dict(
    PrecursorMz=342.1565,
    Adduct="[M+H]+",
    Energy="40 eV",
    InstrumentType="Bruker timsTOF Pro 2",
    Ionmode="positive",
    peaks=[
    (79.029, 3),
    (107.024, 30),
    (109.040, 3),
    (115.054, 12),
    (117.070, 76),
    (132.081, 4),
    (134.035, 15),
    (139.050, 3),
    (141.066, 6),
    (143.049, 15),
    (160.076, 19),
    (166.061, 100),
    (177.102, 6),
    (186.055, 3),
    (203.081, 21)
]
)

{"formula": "C17H19N5O3", "fragments": "166.061 C7H8N3O2+, 117.070 C9H9+, 107.024 C5H3N2O+", "name": "N2-[6-(methoxymethyl)pyrimidin-4-yl]-1,2,3,4-tetrahydroisoquinoline-2,5-dicarboxamide", "smiles": "COCc1cc(NC(=O)N2CCc3c(cccc3C(N)=O)C2)ncn1"}
